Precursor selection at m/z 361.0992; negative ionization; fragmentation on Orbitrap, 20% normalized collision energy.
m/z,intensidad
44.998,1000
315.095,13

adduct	[M+HCOO]-
candidate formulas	C14H21ClN2O2S (-0.7 ppm), C12H23ClFO4P (+1.1 ppm), C11H16N4O7 (-2.9 ppm); 32 CHNOPSFCl formulas within 5 ppm
formula	C14H21ClN2O2S
groups	urea, thiophene, aryl chloride
smiles	CC1(C)CC(NC(=O)NCCc2ccc(Cl)s2)CCO1
